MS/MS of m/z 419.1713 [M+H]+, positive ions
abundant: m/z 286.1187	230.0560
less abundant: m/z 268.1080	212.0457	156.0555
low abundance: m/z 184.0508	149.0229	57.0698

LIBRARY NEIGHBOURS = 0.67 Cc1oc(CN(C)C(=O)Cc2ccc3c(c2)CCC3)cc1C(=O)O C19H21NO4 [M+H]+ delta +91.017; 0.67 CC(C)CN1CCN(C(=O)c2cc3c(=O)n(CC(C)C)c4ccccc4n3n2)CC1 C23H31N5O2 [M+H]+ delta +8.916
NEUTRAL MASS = 418.1641
FORMULA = C23H22N4O4
FRAGMENTS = 268.1080 C15H14N3O2+, 212.0457 C11H6N3O2+, 156.0555 C9H6N3+
GROUPS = amide; benzene ring; pyrazole
SMILES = CC(C)Cn1c(=O)c2cc(C(=O)Nc3ccc4c(c3)OCCO4)nn2c2ccccc21
NAME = N-(2,3-DIHYDRO-1,4-BENZODIOXIN-6-YL)-5-(2-METHYLPROPYL)-4-OXO-4H,5H-PYRAZOLO[1,5-A]QUINOXALINE-2-CARBOXAMIDE
INSTRUMENT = Orbitrap ID-X
COLLISION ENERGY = NCE 60%
